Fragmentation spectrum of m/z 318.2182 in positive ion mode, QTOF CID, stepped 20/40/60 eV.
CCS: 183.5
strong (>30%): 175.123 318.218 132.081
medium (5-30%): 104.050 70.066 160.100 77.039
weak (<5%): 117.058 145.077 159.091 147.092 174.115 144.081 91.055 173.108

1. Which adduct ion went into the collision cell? [M+H]+
2. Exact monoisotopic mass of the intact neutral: 317.2103
3. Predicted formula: C18H27N3O2
4. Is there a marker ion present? 77.039 = phenyl
5. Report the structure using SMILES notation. O=C(CCN1CCN(c2ccccc2)CC1)NCC1CCOC1
